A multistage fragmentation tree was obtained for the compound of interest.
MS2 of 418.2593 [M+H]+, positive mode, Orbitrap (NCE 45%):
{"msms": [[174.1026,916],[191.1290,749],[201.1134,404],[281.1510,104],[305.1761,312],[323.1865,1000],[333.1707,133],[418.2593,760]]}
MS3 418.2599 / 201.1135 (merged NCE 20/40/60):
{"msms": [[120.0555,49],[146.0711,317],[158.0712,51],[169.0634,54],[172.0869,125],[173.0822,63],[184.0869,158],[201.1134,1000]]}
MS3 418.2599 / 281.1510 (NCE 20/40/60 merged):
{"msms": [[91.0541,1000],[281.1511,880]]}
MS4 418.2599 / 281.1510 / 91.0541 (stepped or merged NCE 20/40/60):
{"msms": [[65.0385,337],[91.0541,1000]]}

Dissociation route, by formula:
C25H32N5O+, minus C14H19NO gives C11H13N4+
C25H32N5O+, minus C8H13N2 gives C17H19N3O+, minus C10H12N3O gives C7H7+
Question: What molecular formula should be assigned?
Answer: C25H31N5O
Question: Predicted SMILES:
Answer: C1(NC2CCCC2)=Nc2ncccc2NC12CCCN(C(=O)CCc1ccccc1)C2
